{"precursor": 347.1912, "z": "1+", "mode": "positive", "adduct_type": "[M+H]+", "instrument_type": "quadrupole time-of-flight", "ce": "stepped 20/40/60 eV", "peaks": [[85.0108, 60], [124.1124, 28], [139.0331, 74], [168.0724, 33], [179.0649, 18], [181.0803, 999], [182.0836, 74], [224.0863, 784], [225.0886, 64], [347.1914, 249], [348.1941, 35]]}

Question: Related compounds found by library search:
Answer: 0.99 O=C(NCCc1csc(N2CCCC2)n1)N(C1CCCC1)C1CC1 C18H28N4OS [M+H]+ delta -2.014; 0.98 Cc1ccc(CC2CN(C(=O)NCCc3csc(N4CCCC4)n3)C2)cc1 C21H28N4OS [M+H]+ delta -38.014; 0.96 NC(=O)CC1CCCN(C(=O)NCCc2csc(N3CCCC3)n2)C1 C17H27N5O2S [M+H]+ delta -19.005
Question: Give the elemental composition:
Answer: C18H26N4OS
Question: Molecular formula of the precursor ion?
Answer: C18H27N4OS+
Question: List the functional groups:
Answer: urea, pyrrolidine, thiazole
Question: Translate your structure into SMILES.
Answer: C1CCN(c2nc(CCNC(=O)N3CC4CC=CCC4C3)cs2)C1
Question: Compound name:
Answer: N-{2-[2-(pyrrolidin-1-yl)-1,3-thiazol-4-yl]ethyl}-2,3,3a,4,7,7a-hexahydro-1H-isoindole-2-carboxamide
